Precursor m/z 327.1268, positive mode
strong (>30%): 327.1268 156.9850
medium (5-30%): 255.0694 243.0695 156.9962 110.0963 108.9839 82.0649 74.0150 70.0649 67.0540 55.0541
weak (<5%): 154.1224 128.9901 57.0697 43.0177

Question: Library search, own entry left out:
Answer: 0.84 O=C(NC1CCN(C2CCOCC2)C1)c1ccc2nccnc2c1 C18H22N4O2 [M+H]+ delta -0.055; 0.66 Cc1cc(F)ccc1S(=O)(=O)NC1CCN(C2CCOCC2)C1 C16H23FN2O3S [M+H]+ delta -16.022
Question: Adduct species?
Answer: [M+H]+
Question: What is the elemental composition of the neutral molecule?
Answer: C16H20ClFN2O2
Question: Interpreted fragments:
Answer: 255.0694 C12H13ClFN2O+; 156.9850 C7H3ClFO+; 110.0963 C7H12N+; 108.9839 C6H2Cl+; 82.0649 C5H8N+; 70.0649 C4H8N+; 67.0540 C5H7+; 55.0541 C4H7+
Question: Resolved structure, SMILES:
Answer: O=C(NC1CCN(C2CCOCC2)C1)c1ccc(F)cc1Cl
Question: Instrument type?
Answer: Orbitrap ID-X, MSn scans merged into one pseudo-MS2
Question: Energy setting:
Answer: stepped or merged NCE 20/40/45/60
